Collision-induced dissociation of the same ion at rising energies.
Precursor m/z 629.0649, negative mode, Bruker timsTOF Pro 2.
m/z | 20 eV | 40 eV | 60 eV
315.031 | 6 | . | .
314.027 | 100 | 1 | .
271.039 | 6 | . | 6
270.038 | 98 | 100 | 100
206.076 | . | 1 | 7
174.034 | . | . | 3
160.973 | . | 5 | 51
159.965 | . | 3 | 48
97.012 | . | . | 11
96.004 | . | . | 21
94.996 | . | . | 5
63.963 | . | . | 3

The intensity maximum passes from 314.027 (C11H12N3O4S2-) at low energy to 270.038 (C10H12N3O2S2-) at high energy.
1. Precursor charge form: [2M-H]-
2. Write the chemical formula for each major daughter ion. 314.027 C11H12N3O4S2-; 270.038 C10H12N3O2S2-; 97.012 C5H5S-; 96.004 C5H4S-
3. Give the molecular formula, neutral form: C11H13N3O4S2
4. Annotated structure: c1c(C(=O)O)sc(C)c1S(=O)(=O)N(C)c1cnn(C)c1
5. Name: 5-methyl-4-[methyl(1-methyl-1H-pyrazol-4-yl)sulfamoyl]thiophene-2-carboxylic acid
